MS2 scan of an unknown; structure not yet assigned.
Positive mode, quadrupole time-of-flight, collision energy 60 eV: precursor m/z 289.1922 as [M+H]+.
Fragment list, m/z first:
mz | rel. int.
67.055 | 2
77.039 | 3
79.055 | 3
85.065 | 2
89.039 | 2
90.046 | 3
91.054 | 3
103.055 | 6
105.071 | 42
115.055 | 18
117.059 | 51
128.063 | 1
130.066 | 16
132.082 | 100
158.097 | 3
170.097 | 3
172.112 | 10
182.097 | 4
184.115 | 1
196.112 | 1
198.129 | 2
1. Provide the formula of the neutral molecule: C17H24N2O2
2. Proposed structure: c12ccccc1C(C(N)=O)N(CC1CC(OCC)C1)CC2
